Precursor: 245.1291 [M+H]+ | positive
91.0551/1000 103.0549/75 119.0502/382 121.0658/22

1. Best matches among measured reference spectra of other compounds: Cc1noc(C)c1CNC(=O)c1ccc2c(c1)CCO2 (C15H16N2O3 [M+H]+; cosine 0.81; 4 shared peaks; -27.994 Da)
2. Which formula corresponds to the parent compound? C14H16N2O2
3. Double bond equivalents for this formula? 8
4. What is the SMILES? CC(CC#N)N(C)C(=O)C1Cc2ccccc2O1
5. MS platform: Bruker timsTOF Pro 2
6. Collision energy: 40 eV
7. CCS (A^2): 155.5
